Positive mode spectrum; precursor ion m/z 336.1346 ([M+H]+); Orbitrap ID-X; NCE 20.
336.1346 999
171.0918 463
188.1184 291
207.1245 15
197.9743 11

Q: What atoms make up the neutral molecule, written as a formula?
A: C19H17N3O3
Q: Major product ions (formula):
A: 188.1184 C11H14N3+, 171.0918 C11H11N2+
Q: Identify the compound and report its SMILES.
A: CC(NC(=O)c1ccccc1C(=O)O)c1ccc(-n2ccnc2)cc1
